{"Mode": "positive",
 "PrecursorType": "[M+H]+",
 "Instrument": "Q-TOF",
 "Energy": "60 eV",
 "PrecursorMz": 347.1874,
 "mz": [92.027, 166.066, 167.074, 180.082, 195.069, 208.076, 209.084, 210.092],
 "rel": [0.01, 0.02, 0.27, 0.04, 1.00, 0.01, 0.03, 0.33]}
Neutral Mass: 346.1794
Precursor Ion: C21H23N4O+
Formula: C21H22N4O
Rdbe: 13
Groups: amide; aniline nitrogen; benzene ring; pyrazole
Smiles: c1ccc(N(C)c2ccccc2)c(C(=O)NC2CCc3[nH]ncc3C2)c1
